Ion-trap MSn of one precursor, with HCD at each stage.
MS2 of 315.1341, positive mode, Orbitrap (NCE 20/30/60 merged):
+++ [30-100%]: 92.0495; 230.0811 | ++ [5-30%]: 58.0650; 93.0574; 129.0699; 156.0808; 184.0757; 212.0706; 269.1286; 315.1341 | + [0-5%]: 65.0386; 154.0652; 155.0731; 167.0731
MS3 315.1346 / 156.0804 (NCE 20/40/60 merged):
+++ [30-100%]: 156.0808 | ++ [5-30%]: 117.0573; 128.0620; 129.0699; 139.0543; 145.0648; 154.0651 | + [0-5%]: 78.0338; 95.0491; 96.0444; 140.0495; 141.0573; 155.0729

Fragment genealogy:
C17H19N2O4+, minus C6H9NO4 gives C11H10N+
Q: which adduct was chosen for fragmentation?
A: [M+H]+
Q: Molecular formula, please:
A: C17H18N2O4
Q: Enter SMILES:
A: CC(C)(NC(=O)c1cccc(OCc2cccnc2)c1)C(=O)O
